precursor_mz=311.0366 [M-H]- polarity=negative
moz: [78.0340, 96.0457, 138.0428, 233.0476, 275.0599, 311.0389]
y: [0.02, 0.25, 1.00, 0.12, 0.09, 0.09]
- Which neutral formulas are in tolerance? C14H14Cl2N2O2 (+2.1 ppm), C11H13N4O3PS (-2.3 ppm), C7H15F2O9P (+5.5 ppm), C17H12O4S (-5.6 ppm); 90 CHNOPSFCl formulas within 10 ppm
- What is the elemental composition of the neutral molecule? C14H14Cl2N2O2
- Which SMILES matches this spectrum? Cc1cc(CC(=O)NC(C)c2ccc(Cl)cc2Cl)no1
- MS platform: Bruker timsTOF Pro 2
- Collision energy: 20 eV
- Collision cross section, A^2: 173.2
